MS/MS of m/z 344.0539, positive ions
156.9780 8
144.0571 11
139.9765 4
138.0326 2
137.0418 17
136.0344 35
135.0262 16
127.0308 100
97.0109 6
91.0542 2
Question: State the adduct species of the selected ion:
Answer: [M+H]+
Question: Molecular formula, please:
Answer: C13H14FN3O3S2
Question: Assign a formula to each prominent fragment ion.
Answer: 137.0418 C8H9S+, 135.0262 C8H7S+, 127.0308 C5H4FN2O+
Question: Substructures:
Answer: amide; sulfone; thiophene; pyrazole; aryl fluoride
Question: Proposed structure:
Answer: Cc1[nH]nc(C(=O)NC2CC(C)S(=O)(=O)c3sccc32)c1F
Question: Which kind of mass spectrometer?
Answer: Bruker timsTOF Pro 2
Question: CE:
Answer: 40 eV
Question: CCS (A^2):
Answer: 171.7
